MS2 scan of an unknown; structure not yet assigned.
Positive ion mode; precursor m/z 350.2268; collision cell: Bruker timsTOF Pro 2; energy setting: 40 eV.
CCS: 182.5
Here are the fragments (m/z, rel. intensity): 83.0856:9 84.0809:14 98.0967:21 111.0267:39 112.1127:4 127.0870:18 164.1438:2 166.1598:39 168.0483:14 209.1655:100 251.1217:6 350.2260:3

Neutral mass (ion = [M+H]+): 350.2268 - 1.0073 = 349.2195 Da.
Formula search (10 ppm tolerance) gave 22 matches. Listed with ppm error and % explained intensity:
C16H32FN3O2S -1.2 ppm, 92%
C19H31N3OS +2.1 ppm, 100%
C16H29F2N3O3 +5.2 ppm, 80%
Final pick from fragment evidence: C19H31N3OS, at +2.1 ppm, RDBE 6.
Main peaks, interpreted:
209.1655 C12H21N2O+, loss of C7H11NS
168.0483 C8H10NOS+, loss of C11H22N2
166.1598 C11H20N+, loss of C8H12N2OS
127.0870 C6H11N2O+, loss of C13H21NS
111.0267 C6H7S+, loss of C13H25N3O
98.0967 C6H12N+, loss of C13H20N2OS
84.0809 C5H10N+, loss of C14H22N2OS; tetrahydropyridinium (piperidine type)
Observed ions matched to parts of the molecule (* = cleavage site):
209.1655 *C(=O)NC1CCN(CC2CCCC2)CC1
168.0483 *C(=O)N(C)CCc1cccs1
166.1598 *C1CCN(CC2CCCC2)CC1
127.0870 *C(=O)NC1CCN(*)CC1
Formula C19H31N3OS - structure CN(CCc1cccs1)C(=O)NC1CCN(CC2CCCC2)CC1.
